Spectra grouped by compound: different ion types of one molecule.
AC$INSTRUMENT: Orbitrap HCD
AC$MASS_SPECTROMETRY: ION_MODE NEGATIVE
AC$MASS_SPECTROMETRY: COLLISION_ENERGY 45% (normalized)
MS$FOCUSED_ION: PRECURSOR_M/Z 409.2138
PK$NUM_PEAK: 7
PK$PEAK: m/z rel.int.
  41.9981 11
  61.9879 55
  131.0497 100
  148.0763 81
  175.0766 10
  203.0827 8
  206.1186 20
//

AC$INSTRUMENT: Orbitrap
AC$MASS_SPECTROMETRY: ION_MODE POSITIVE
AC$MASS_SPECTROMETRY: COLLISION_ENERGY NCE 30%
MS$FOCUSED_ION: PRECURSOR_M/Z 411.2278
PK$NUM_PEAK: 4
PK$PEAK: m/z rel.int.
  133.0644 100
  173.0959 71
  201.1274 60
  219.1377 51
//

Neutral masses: 410.2211 from 409.2138 as [M-H]-; 410.2205 from 411.2278 as [M+H]+.
Q: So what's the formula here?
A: C24H30N2O4
Q: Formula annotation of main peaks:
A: from the [M+H]+ precursor, 219.1377 C14H19O2+; 201.1274 C14H17O+; 173.0959 C12H13O+; 133.0644 C9H9O+
Q: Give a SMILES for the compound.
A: C1CC(CNC(=O)NC2CCc3c(O)cccc32)(c2ccc(OCC)cc2)CCO1
